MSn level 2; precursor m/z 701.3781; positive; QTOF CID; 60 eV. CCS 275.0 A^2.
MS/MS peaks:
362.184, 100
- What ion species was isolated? [2M+Na]+
- Neutral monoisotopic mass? 339.1947
- What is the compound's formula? C20H25N3O2
- Annotate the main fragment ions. 362.184 C20H25N3NaO2+
- Sum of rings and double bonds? 10
